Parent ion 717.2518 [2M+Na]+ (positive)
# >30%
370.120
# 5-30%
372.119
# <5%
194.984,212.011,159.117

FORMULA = C17H21N3O3S
PRECURSOR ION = C34H42N6NaO6S2+
FRAGMENTS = 194.984 C5H4N2NaO3S+
GROUPS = amide; sulfone; benzene ring; imidazole
NAME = 2-(1H-imidazole-2-sulfonyl)-N-[1-(5,6,7,8-tetrahydronaphthalen-2-yl)ethyl]acetamide
SMILES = CC(NC(=O)CS(=O)(=O)c1ncc[nH]1)c1ccc2c(c1)CCCC2
INSTRUMENT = Bruker timsTOF Pro 2
COLLISION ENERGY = stepped 20/40/60 eV
CCS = 257.7
